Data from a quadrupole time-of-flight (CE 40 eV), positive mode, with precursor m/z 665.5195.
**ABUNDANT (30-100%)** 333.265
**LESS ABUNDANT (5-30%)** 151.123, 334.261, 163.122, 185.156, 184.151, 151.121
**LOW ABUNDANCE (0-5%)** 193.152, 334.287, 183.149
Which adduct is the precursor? [2M+H]+
Neutral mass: 332.2576
What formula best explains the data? C19H32N4O
Peak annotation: 333.265 C19H33N4O+; 163.122 C10H15N2+; 151.123 C9H15N2+
Give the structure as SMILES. CC1CC(C)CN(C(=O)CN2CCc3c(nc(C(C)C)n3C)C2)C1
